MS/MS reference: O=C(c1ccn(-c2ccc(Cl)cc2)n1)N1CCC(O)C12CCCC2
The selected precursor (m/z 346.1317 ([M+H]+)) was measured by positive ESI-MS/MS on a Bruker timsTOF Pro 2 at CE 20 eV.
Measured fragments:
234.044 100 C11H9ClN3O+
205.017 95 C10H6ClN2O+
222.043 91 C10H9ClN3O+
328.122 85 C18H19ClN3O+
346.132 31 C18H21ClN3O2+
107.087 16 C8H11+
79.055 9 C6H7+
125.097 2 C8H13O+
Ion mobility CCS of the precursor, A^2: 183.6
